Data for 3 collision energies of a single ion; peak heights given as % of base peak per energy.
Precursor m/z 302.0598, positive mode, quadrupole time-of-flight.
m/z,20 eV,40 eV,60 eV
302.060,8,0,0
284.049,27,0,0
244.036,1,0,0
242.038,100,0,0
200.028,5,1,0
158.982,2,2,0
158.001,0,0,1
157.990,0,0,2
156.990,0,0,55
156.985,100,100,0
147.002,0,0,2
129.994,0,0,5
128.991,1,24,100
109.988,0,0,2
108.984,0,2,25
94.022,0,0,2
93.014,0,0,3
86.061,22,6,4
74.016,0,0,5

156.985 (C7H3ClFO+) rules the low-energy spectrum, and 128.991 (C6H3ClF+) rules the high-energy one.
adduct: [M+H]+
formula: C13H13ClFNO4
smiles: O=C(O)CC1COCCN1C(=O)c1ccc(F)c(Cl)c1
